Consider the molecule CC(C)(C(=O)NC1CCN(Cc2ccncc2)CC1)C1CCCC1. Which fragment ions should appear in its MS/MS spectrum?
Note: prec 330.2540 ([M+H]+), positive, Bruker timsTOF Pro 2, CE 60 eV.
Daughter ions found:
"m/z","intensity"
"175.1239","15"
"111.1175","17"
"106.0654","9"
"92.0502","55"
"80.0497","48"
"70.0654","8"
"69.0701","100"
Ion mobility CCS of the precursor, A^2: 183.2
